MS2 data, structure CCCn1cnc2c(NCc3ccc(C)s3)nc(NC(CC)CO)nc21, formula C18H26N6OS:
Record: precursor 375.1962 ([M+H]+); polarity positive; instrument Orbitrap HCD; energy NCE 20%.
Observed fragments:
strong (>30%): 375.1963 277.1776
medium (5-30%): 265.1775 111.0264
